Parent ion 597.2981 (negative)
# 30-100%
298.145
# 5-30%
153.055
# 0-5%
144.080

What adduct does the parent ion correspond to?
[2M-H]-
Exact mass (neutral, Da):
299.1521
From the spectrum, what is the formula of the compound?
C18H21NO3
Proposed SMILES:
O=C(O)C1CCC(C(=O)N2CC3(CC3)c3ccccc32)CC1
What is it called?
(1r,4r)-4-({1',2'-dihydrospiro[cyclopropane-1,3'-indol]-1'-yl}carbonyl)cyclohexane-1-carboxylic acid
Instrument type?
Bruker timsTOF Pro 2
Collision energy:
40 eV
CCS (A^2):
254.1
